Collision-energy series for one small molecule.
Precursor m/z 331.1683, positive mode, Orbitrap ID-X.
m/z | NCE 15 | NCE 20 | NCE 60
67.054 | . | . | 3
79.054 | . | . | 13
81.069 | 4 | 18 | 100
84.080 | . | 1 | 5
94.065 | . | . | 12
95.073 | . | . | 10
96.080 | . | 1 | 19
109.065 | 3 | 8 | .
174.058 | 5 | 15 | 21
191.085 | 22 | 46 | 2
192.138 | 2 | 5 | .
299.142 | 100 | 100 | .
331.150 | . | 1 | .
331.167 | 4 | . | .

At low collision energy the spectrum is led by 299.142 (C14H23N2O3S+); at high energy, 81.069 (C6H9+) takes over.
Question: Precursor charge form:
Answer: [M+H]+
Question: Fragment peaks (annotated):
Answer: 299.142 C14H23N2O3S+; 191.085 C7H15N2O2S+; 174.058 C7H12NO2S+; 96.080 C6H10N+; 94.065 C6H8N+; 81.069 C6H9+; 79.054 C6H7+
Question: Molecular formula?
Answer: C15H26N2O4S
Question: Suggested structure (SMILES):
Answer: COC1(CNC(=O)C2CC=CCC2)CCN(S(C)(=O)=O)CC1
